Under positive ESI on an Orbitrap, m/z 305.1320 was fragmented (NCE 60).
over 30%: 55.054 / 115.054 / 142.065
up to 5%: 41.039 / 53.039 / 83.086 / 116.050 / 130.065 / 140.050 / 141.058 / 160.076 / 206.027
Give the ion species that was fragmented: [M+H]+
Which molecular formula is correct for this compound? C16H20N2O2S
Moieties: sulfonamide, benzene ring, pyridine
Top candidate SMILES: Cc1ccc2cccc(S(=O)(=O)NC(C)C3CCC3)c2n1
